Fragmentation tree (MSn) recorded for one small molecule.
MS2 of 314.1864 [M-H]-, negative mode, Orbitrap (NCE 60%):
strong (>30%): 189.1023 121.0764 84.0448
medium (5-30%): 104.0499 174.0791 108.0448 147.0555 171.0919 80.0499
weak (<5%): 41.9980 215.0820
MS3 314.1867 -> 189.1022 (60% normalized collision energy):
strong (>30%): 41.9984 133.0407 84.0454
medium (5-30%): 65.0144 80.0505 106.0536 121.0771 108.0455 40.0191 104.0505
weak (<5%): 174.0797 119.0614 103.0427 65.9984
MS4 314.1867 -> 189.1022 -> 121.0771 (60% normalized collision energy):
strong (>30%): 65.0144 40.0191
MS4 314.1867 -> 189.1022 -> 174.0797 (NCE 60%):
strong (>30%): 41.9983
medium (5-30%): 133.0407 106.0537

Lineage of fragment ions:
C18H24N3O2- -(C7H11NO)-> C11H13N2O- -(C4H4O)-> C7H9N2-
C18H24N3O2- -(C7H11NO)-> C11H13N2O- -(CH3)-> C10H10N2O-
What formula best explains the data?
C18H25N3O2
What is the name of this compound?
N-(5-{[(cyclohexylamino)carbonyl]amino}-2-methylphenyl)cyclopropanecarboxamide
Please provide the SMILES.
O=C(Nc1ccc(C)c(NC(=O)C2CC2)c1)NC1CCCCC1
